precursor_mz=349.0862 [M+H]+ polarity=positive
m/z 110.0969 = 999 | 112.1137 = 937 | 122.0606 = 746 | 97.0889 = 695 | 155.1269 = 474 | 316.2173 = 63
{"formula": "C16H16N2O5S", "rdbe": "10", "smiles": "NC(=O)c1ccc(S(=O)(=O)NCc2ccccc2CC(=O)O)cc1", "name": "2-{2-[(4-carbamoylbenzenesulfonamido)methyl]phenyl}acetic acid", "instrument": "Bruker timsTOF Pro 2", "collision_energy": "20/40/60 eV combined", "ccs": "235.4"}
